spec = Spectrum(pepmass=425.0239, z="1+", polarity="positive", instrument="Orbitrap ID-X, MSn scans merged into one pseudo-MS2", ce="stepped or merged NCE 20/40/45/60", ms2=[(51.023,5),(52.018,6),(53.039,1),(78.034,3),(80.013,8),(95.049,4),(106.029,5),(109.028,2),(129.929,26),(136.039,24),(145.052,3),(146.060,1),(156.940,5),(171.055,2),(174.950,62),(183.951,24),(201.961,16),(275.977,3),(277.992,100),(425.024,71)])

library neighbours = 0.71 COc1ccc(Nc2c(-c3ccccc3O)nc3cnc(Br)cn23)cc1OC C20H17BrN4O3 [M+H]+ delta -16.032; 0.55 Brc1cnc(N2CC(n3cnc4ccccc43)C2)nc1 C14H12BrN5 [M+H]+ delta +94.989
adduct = [M+H]+
formula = C19H13BrN4O3
fragments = 136.039 C7H6NO2+; 106.029 C6H4NO+; 95.049 C6H7O+
rdbe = 15
groups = phenol; aniline nitrogen; benzene ring; imidazole; aryl bromide
smiles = Oc1cccc(-c2nc3cnc(Br)cn3c2Nc2ccc3c(c2)OCO3)c1
name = 3-{3-[(2H-1,3-BENZODIOXOL-5-YL)AMINO]-6-BROMOIMIDAZO[1,2-A]PYRAZIN-2-YL}PHENOL
